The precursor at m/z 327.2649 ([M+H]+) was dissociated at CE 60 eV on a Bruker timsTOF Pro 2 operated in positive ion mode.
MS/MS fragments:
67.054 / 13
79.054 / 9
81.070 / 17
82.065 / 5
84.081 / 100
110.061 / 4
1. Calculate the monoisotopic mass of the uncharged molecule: 326.2569
2. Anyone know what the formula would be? C18H34N2O3
3. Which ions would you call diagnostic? 84.081 = tetrahydropyridinium (piperidine type)
4. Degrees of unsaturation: 3
5. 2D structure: C1CCCOC1COC1CCN(C(=O)NC(C)C(C)(C)C)CC1
